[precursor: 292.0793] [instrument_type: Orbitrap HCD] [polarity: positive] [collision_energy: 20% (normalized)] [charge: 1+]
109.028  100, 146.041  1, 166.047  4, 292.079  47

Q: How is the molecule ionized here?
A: [M+H]+
Q: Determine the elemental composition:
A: C12H12F3NO4
Q: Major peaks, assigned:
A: 166.047 C6H7F3NO+; 109.028 C6H5O2+
Q: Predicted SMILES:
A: c1(C)ccc(C(=O)N2CCC(C(=O)O)(C(F)(F)F)C2)o1
